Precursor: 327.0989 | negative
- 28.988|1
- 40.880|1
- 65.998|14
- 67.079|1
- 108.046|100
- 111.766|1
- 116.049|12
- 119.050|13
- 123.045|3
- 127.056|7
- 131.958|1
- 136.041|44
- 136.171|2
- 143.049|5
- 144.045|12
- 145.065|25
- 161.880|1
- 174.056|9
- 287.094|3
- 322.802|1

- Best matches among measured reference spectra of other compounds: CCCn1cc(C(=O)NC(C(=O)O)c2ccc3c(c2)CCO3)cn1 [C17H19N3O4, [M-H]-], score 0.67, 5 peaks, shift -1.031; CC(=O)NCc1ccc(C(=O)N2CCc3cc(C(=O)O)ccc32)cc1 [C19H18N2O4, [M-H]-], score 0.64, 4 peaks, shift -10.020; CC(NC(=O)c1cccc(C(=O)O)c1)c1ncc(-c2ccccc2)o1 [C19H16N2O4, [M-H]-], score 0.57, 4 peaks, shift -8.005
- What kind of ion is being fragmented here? [M-H]-
- Exact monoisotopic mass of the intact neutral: 328.1059
- Which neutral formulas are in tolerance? C17H16N2O5 (+0.8 ppm), C9H17F5N2O5 (+1.3 ppm), C16H21ClO5 (-4.8 ppm), C11H25N2O3PS2 (+5.3 ppm); 69 CHNOPSFCl formulas within 10 ppm
- So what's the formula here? C17H16N2O5
- SMILES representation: O=C(NC(C(=O)O)c1ccc2c(c1)CCO2)c1cc(C2CC2)no1
- Which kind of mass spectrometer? Bruker timsTOF Pro 2
- Which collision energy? 60 eV
- Collision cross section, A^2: 189.3
